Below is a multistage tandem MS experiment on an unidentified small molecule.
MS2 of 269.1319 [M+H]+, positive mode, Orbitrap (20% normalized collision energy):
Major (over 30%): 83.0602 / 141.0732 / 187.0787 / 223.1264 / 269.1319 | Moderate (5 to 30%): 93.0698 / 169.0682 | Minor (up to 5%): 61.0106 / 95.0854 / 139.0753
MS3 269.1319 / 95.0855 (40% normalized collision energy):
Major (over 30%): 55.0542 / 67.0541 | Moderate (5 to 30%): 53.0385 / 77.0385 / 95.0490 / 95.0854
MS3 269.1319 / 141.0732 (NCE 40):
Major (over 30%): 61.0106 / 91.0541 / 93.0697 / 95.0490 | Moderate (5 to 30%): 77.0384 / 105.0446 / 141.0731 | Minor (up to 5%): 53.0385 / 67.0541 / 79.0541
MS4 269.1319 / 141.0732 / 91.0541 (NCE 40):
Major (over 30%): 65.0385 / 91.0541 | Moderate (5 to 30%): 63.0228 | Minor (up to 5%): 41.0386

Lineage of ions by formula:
C13H21N2O2S+, minus C6H10N2O2S gives C7H11+
C13H21N2O2S+, minus C5H8N2O2 gives C8H13S+, minus CH6S gives C7H7+
{"formula": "C13H20N2O2S", "smiles": "Cc1cnn(C2(C(=O)O)CCC(CSC)CC2)c1"}
